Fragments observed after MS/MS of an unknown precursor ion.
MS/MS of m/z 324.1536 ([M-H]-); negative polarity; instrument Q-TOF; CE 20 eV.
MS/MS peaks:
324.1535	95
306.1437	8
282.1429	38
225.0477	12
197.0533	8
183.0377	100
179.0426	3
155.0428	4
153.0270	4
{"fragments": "306.1437 C16H18F2N3O-; 282.1429 C14H18F2N3O-; 225.0477 C10H7F2N2O2-; 197.0533 C9H7F2N2O-; 183.0377 C8H5F2N2O-", "formula": "C16H21F2N3O2", "rdbe": "7", "smiles": "CC(=O)Nc1cc(F)c(F)cc1NCC(=O)N1CCCC(C)C1"}
